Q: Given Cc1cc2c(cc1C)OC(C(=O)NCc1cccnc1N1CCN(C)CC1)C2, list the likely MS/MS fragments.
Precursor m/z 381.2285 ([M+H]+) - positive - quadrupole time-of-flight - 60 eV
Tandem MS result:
mz,intensity,formula
82.0659,248,C5H8N+
92.0501,332,C6H6N+
98.0845,171,C5H10N2+
109.0767,106,C6H9N2+
119.0860,140,C9H11+
121.0765,384,C7H9N2+
133.0766,999,C8H9N2+
147.0924,130,C9H11N2+
CCS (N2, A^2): 189.4
